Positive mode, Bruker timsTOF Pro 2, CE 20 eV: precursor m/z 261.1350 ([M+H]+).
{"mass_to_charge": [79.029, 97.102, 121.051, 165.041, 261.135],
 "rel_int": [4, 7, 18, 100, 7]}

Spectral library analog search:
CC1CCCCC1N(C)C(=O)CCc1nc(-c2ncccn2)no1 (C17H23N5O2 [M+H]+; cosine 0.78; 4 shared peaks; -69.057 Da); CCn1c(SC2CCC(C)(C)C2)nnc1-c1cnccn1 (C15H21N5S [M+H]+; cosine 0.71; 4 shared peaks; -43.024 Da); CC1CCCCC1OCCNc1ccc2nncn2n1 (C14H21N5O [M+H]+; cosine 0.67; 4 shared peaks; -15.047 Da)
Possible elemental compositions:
C13H16N4O2 (+1.5 ppm), C10H17FN4O3 (-2.9 ppm), C8H16F4N4O (+6.5 ppm); 11 CHNOPSFCl formulas within 10 ppm
Based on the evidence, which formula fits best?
C13H16N4O2
Molecular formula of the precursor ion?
C13H17N4O2+
Which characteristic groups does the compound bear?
pyrimidine
Structure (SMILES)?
O=c1onc(-c2ncccn2)n1CC1CCCCC1
Name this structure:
4-(cyclohexylmethyl)-3-(pyrimidin-2-yl)-4,5-dihydro-1,2,4-oxadiazol-5-one
